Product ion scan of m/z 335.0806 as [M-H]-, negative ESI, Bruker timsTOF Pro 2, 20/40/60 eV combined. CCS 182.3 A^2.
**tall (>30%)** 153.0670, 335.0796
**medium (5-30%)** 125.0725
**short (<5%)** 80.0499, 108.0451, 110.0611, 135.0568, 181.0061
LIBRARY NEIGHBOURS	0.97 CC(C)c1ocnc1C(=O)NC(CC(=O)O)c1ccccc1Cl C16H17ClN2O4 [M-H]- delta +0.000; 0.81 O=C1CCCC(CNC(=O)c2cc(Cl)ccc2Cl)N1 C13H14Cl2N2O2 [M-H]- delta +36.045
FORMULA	C16H17ClN2O4
FRAGMENTS	153.0670 C7H9N2O2-, 125.0725 C6H9N2O-, 110.0611 C6H8NO-
SMILES	CC(C)c1ocnc1C(=O)NC(CC(=O)O)c1ccc(Cl)cc1
